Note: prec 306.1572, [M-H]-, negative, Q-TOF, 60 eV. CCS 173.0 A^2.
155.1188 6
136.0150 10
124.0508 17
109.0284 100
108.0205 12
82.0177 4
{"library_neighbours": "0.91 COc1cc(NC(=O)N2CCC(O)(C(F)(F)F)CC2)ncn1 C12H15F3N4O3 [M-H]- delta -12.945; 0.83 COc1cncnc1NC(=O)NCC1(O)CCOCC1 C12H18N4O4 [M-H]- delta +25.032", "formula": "C14H21N5O3", "fragments": "155.1188 C8H15N2O-; 136.0150 C5H2N3O2-; 124.0508 C5H6N3O-; 108.0205 C4H2N3O-", "rdbe": "7", "smiles": "CNC(=O)CC1CCN(C(=O)Nc2cc(OC)ncn2)CC1"}
